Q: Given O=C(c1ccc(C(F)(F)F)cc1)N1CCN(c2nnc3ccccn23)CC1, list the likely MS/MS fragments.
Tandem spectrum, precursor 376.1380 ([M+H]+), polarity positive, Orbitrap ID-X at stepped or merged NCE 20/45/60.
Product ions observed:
93.0443 10 C5H5N2+
94.0521 3
145.0255 7 C7H4F3+
147.0660 3 C7H7N4+
161.0818 2 C8H9N4+
173.0207 81 C8H4F3O+
242.0784 5 C12H11F3NO+
376.1370 100 C18H17F3N5O+
